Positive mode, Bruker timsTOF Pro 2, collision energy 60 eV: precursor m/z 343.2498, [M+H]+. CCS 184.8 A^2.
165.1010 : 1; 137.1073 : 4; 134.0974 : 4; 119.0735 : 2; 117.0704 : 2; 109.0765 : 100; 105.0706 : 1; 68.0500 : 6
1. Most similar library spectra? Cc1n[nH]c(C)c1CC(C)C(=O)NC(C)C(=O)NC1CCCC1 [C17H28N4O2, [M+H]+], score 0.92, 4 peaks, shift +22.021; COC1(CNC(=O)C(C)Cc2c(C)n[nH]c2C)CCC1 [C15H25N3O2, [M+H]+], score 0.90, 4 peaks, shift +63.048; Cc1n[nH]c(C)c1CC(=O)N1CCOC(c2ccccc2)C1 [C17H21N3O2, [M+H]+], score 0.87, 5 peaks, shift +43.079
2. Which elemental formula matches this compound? C20H30N4O
3. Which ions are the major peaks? 134.0974 C9H12N+; 109.0765 C6H9N2+; 68.0500 C4H6N+
4. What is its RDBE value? 8
5. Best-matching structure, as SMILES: Cc1ccc(C(CNC(=O)C(C)Cc2c(C)n[nH]c2C)N(C)C)cc1
